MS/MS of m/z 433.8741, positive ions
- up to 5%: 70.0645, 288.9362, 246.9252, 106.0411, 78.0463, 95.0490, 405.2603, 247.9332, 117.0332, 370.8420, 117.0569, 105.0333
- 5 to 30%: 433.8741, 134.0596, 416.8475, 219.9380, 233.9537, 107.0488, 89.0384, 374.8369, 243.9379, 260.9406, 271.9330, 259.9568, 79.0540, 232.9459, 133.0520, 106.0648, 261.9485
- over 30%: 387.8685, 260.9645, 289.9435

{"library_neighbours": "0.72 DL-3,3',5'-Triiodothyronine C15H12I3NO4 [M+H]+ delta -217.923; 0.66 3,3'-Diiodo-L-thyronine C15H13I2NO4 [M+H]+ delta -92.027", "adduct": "[M+H]+", "formula": "C9H9I2NO3", "fragments": "416.8475 C9H7I2O3+; 387.8685 C8H8I2NO+; 289.9435 C9H7IO3+; 260.9645 C8H8INO+; 233.9537 C7H7IO+; 219.9380 C6H5IO+; 134.0596 C8H8NO+; 107.0488 C7H7O+", "neutral_losses": "H3N (ammonia) to 416.8475, CH2O2 (formic acid (or H2O + CO)) to 387.8685", "rdbe": "5", "class": "Organic acids and derivatives > Carboxylic acids and derivatives", "np_class": "Amino acids and Peptides > Small peptides", "groups": "carboxylic acid; phenol; primary amine; benzene ring", "smiles": "NC(Cc1cc(I)c(O)c(I)c1)C(=O)O", "name": "3,5-Diiodo-L-tyrosine", "reported_from": "Homo sapiens", "instrument": "Orbitrap ID-X, MSn scans merged into one pseudo-MS2", "collision_energy": "NCE 20/30/40/60 merged"}
